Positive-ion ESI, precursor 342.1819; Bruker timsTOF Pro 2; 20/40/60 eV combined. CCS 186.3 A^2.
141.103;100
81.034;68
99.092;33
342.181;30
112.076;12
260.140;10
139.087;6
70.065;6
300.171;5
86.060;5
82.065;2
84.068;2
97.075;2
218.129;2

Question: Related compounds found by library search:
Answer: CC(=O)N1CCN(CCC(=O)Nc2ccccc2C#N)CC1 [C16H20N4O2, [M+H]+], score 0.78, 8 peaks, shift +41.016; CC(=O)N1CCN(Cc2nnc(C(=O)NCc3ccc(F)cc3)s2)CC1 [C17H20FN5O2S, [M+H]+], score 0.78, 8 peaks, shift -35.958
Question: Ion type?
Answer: [M+H]+
Question: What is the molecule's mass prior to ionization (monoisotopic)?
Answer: 341.1739
Question: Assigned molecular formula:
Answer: C19H23N3O3
Question: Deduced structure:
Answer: CC(=O)N1CCN(CC(=O)N(Cc2ccco2)c2ccccc2)CC1
